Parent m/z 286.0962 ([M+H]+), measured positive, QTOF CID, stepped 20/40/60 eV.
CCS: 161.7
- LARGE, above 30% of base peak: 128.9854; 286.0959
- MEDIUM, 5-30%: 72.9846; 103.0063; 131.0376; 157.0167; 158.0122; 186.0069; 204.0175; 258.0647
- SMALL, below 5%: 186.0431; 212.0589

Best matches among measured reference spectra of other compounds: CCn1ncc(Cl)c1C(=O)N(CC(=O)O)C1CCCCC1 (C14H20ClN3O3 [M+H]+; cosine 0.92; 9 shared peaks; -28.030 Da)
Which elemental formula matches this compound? C12H16ClN3O3
Structural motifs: carboxylic acid; amide; pyrazole; aryl chloride
Proposed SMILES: C(C(=O)O)N(C(=O)c1c(Cl)cnn1CC)C1CCC1
